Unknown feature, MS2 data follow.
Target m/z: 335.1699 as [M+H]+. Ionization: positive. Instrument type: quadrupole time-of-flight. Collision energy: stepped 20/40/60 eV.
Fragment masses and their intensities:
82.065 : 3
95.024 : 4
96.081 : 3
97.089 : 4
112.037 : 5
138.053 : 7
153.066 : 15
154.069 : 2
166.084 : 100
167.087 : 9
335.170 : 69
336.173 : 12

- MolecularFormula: C14H21F3N4O2
- Best-matching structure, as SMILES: COCCn1ccc(C(=O)NC2CCC(C(F)(F)F)N(C)C2)n1
